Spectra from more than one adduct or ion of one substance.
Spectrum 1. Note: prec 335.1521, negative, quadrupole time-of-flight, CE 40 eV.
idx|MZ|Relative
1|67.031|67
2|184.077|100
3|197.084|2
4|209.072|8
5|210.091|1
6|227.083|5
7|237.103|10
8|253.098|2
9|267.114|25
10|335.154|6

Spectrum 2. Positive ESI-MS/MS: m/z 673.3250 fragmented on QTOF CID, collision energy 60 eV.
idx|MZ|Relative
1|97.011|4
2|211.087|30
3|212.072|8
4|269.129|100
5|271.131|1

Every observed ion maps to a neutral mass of 336.1594 from 335.1521 as [M-H]-; 336.1589 from 673.3250 as [2M+H]+.
{"formula": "C19H20N4O2", "fragments": "from the [2M+H]+ precursor, 269.129 C16H17N2O2+; 212.072 C13H10NO2+; 211.087 C13H11N2O+", "smiles": "c1(-c2ccc(C(=O)NC(C)Cn3ccnc3)c(=O)[nH]2)cccc(C)c1"}
